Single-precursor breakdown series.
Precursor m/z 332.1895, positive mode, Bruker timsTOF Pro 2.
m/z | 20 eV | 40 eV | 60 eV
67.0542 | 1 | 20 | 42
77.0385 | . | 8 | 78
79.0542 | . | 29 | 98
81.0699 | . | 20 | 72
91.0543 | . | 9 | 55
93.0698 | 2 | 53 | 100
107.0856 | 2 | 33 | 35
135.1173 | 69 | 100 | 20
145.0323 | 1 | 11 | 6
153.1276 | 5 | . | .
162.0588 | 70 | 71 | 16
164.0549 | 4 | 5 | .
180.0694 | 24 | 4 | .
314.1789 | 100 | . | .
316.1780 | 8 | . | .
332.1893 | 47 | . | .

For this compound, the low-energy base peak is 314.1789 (C16H28NO3S+) and the high-energy base peak is 93.0698 (C7H9+).
Question: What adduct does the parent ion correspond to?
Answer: [M+H]+
Question: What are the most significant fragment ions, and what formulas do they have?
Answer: 314.1789 C16H28NO3S+; 180.0694 C6H14NO3S+; 162.0588 C6H12NO2S+; 145.0323 C6H9O2S+; 135.1173 C10H15+; 107.0856 C8H11+; 93.0698 C7H9+; 91.0543 C7H7+
Question: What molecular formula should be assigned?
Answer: C16H29NO4S
Question: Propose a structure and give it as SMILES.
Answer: O=C(CCCC1CCCCC1)NCC1(O)CCS(=O)(=O)CC1
Question: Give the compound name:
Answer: 4-cyclohexyl-N-[(4-hydroxy-1,1-dioxo-1lambda6-thian-4-yl)methyl]butanamide
